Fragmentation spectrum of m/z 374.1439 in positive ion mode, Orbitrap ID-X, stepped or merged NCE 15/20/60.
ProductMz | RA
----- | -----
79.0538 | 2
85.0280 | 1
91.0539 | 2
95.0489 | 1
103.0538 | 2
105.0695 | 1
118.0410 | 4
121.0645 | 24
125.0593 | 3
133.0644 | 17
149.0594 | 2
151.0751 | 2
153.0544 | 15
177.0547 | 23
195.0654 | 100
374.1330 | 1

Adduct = [M+NH4]+
Formula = C16H20O9
Smiles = O(c1cc(OC)ccc1C=CC(=O)O)C1OC(CO)C(O)C(O)C1O
